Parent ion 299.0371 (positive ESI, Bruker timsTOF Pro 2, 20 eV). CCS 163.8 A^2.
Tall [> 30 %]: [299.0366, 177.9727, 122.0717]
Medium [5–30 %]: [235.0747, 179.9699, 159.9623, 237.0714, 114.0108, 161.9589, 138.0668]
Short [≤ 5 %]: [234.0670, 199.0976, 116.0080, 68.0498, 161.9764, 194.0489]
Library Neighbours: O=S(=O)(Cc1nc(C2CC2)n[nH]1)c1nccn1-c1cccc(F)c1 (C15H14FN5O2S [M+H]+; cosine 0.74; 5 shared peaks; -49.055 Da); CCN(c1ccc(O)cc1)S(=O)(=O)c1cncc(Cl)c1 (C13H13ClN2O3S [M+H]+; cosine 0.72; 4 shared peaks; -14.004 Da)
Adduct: [M+H]+
Formula: C11H11ClN4O2S
Fragments: 177.9727 C5H5ClNO2S+, 159.9623 C5H3ClNOS+, 122.0717 C6H8N3+
Smiles: O=S(=O)(Cc1nc(C2CC2)n[nH]1)c1ncccc1Cl
Name: 3-chloro-2-[(3-cyclopropyl-1H-1,2,4-triazol-5-yl)methanesulfonyl]pyridine
